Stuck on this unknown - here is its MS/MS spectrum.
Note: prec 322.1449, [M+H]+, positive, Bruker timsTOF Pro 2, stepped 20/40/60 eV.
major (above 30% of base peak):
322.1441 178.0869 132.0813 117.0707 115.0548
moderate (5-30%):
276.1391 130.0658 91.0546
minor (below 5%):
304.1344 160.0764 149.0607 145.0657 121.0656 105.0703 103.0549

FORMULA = C20H19NO3
SMILES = O=C(O)C1CN(C(=O)C2Cc3ccccc3C2)Cc2ccccc21
